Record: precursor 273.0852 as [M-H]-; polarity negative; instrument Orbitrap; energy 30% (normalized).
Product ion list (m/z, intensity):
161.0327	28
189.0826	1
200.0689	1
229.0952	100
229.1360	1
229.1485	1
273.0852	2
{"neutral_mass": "274.0929", "formula": "C12H13F3N2O2", "precursor_ion": "C12H12F3N2O2-", "groups": "carboxylic acid, pyridine, pyrrolidine, trifluoromethyl", "smiles": "CC1CN(c2ncccc2C(F)(F)F)CC1C(=O)O"}
